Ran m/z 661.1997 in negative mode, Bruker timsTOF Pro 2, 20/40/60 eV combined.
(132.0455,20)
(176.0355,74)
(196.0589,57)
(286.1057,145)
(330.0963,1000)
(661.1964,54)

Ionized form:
[2M-H]-
Molecular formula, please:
C15H16F3NO4
Calc. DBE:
7
Write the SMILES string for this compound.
O=C(O)c1cccc(CNC(=O)C2(C(F)(F)F)CCOCC2)c1
What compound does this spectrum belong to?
3-({[4-(trifluoromethyl)oxan-4-yl]formamido}methyl)benzoic acid
